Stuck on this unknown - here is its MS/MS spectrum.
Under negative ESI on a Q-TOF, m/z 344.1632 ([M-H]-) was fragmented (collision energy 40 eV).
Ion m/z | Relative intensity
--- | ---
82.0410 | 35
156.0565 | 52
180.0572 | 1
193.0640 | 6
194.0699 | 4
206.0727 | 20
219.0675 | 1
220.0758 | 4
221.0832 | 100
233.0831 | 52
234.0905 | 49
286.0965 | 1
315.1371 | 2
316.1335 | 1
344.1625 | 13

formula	C19H19N7
smiles	CCn1cnnc1CCNc1cc(C)c(C#N)c2nc3ccccc3n12
